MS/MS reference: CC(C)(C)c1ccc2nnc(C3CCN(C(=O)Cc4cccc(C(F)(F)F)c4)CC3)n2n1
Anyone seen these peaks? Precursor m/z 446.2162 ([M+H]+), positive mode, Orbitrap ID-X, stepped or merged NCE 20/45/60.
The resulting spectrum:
57.0697 17 C4H9+
82.0650 15 C5H8N+
159.0417 17 C8H6F3+
167.0305 13 C9H5F2O+
167.0853 16
177.1138 25 C9H13N4+
204.1248 15 C10H14N5+
258.1719 15 C14H20N5+
260.1875 24 C14H22N5+
426.2102 47 C23H26F2N5O+
446.2157 100 C23H27F3N5O+
